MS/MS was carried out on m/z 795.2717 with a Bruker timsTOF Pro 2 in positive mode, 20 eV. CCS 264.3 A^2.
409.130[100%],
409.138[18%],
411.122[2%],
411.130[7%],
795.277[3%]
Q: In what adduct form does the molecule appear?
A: [2M+Na]+
Q: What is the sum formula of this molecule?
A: C19H22N4O3S
Q: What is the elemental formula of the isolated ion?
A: C38H44N8NaO6S2+
